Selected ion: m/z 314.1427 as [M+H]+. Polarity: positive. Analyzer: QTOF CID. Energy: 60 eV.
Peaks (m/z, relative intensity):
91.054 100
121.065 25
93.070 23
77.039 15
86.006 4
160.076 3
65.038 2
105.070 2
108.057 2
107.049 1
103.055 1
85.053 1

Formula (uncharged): C15H23NO4S
What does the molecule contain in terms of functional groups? amide, sulfone, benzene ring
Inferred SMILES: Cc1ccc(OCC(=O)NCCS(=O)(=O)C(C)(C)C)cc1
